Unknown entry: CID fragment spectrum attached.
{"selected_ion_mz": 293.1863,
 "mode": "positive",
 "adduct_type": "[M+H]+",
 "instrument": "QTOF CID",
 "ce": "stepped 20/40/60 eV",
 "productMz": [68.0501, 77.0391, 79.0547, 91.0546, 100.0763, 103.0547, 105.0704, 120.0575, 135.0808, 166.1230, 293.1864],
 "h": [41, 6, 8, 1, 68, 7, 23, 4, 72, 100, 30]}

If [M+H]+ is correct, the neutral compound is 293.1863 - 1.0073 = 292.1790 Da.
Within 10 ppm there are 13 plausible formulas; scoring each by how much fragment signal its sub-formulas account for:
C16H24N2O3 +1.1 ppm, 100%
C9H24N8OS -1.2 ppm, 66%
C10H25N6O2P +4.7 ppm, 67%
C9H21FN8O2 +6.4 ppm, 67%
Fragment-based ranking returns C16H24N2O3; error = +1.1 ppm, RDBE = 6.
Identify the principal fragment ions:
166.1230 C10H16NO+, loss of C6H9NO2
135.0808 C9H11O+, loss of C7H14N2O2
105.0704 C8H9+, loss of C8H16N2O3
100.0763 C5H10NO+, loss of C11H15NO2
68.0501 C4H6N+, loss of C12H19NO3
Each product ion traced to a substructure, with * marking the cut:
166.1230 *N(C)CCc1ccccc1OC
135.0808 *CCc1ccccc1OC
105.0704 *CCc1ccccc1*
100.0763 *C1CC(OC)CN1
The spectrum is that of (2S,4S)-4-methoxy-N-[2-(2-methoxyphenyl)ethyl]-N-methylpyrrolidine-2-carboxamide, C16H24N2O3, SMILES COc1ccccc1CCN(C)C(=O)C1CC(OC)CN1.
